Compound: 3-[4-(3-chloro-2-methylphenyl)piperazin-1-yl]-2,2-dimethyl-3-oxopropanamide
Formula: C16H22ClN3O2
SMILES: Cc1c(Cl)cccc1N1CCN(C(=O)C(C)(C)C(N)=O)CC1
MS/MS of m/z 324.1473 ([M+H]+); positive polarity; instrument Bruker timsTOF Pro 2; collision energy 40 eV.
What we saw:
<mz_values>110.0603 166.0421 168.0582 180.0581 195.0682 207.0685 208.0767 209.0838 237.0796 251.1313</mz_values>
<intensity_values>7 6 15 10 9 6 21 18 100 19</intensity_values>
<label>"C6H8NO+" "C9H9ClN+" "C9H11ClN+" "C10H11ClN+" "C10H12ClN2+" "C11H12ClN2+" "" "C11H14ClN2+" "C12H14ClN2O+" "C14H20ClN2+"</label>
